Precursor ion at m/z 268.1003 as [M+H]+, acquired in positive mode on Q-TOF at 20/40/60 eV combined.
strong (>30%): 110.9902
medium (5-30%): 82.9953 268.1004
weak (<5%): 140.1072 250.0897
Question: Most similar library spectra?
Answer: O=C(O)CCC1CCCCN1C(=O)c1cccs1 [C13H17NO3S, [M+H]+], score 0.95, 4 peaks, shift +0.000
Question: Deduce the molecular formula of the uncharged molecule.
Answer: C13H17NO3S
Question: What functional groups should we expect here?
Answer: carboxylic acid, amide, piperidine, thiophene
Question: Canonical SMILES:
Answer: O=C(O)CCC1CCCN(C(=O)c2ccsc2)C1
Question: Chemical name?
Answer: 3-[1-(thiophene-3-carbonyl)piperidin-3-yl]propanoic acid
